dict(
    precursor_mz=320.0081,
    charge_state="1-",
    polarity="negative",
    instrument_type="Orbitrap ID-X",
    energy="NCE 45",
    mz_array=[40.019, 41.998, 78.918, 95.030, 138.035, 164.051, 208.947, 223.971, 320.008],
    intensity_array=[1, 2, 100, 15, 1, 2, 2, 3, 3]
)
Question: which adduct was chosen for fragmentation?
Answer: [M-H]-
Question: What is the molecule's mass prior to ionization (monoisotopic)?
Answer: 321.0165
Question: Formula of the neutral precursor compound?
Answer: C15H13BrFNO
Question: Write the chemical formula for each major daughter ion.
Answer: 223.971 C9H7BrNO-, 95.030 C6H4F-, 78.918 Br-
Question: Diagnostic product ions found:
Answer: 78.918 = bromide
Question: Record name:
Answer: N-[1-(4-bromophenyl)ethyl]-4-fluorobenzamide
Question: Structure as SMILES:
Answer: CC(NC(=O)c1ccc(F)cc1)c1ccc(Br)cc1
